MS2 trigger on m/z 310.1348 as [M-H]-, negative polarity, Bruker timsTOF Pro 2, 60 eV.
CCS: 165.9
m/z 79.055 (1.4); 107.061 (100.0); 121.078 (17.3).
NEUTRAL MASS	311.1416
CANDIDATE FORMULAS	C14H27Cl2NO2 (+0.6 ppm), C13H21N5O2S (+1.5 ppm), C10H19F6N3O (-3.7 ppm); 28 CHNOPSFCl formulas within 10 ppm
FORMULA	C13H21N5O2S
SMILES	CN(Cc1cnn(C)c1)S(=O)(=O)c1cn[nH]c1C(C)(C)C
